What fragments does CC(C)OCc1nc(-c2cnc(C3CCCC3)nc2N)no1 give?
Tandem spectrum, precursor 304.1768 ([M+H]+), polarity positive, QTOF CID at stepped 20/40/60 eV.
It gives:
304.1788	100	C15H22N5O2+
189.1145	50	C10H13N4+
204.1256	9	C10H14N5+
216.1252	8	C11H14N5+
262.1307	6	C12H16N5O2+
147.0674	5
205.1127	5
94.0409	2	C4H4N3+
159.0677	2
CCS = 180.4
